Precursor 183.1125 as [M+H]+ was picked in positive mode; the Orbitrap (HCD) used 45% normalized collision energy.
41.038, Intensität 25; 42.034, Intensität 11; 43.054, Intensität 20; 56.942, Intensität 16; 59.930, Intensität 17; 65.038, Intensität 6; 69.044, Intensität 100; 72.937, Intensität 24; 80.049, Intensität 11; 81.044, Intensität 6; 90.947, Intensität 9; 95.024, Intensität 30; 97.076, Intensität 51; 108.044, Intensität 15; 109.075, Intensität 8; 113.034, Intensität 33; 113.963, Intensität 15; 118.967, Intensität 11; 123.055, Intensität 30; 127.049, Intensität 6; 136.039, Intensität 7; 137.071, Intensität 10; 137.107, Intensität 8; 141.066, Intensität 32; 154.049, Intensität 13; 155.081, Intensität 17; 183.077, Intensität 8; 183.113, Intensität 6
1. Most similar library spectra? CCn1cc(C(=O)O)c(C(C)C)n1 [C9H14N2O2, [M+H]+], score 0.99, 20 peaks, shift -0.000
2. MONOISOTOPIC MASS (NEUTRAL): 182.1055
3. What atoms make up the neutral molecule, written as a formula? C9H14N2O2
4. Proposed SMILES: Cc1nn(C(C)(C)C)cc1C(=O)O
